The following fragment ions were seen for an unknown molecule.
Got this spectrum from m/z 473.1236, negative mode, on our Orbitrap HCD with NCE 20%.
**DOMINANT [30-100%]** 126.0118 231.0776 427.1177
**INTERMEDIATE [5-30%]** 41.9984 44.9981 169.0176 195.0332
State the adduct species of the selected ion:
[M+HCOO]-
Based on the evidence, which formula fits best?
C21H21ClN4O4
Does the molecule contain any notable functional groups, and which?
methoxy, urea, benzene ring, aryl chloride
Molecular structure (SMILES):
COc1ccc(-c2ccc(=O)n(CCNC(=O)Nc3ccccc3Cl)n2)cc1OC
